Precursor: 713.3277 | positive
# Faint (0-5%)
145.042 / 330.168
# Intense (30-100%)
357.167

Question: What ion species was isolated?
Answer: [2M+H]+
Question: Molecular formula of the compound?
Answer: C17H20N6O3
Question: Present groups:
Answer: amide, methoxy, pyridine, pyrrolidine, imidazole
Question: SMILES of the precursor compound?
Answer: CCn1c(C2CC(OC)CN2C(=O)c2ccc3cncn3c2)n[nH]c1=O
Question: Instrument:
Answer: Bruker timsTOF Pro 2
Question: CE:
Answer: 40 eV
Question: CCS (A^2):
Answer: 274.1
